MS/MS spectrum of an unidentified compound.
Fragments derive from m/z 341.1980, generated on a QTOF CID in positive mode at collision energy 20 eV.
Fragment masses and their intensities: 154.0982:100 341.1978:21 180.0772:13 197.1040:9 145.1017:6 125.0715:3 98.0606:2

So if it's [M+H]+, the molecule itself is 341.1980 - 1.0073 = 340.1907 Da.
Formula: C19H24N4O2, +2.3 ppm, RDBE 10 (one of 37 candidates at 10 ppm).
Assigned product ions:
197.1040 C8H13N4O2+, loss of C11H12
180.0772 C8H10N3O2+, loss of C11H15N
154.0982 C7H12N3O+, loss of C12H13NO
145.1017 C11H13+, loss of C8H12N4O2
125.0715 C6H9N2O+, loss of C13H16N2O
Rough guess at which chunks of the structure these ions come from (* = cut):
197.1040 *NC(=O)N1CCC(c2nc(C)no2)C1
180.0772 *C(=O)N1CCC(c2nc(C)no2)C1
154.0982 *N1CCC(c2nc(C)no2)C1
145.1017 *C1CCc2ccccc2CC1
These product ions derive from Cc1noc(C2CCN(C(=O)NC3CCc4ccccc4CC3)C2)n1, molecular formula C19H24N4O2.
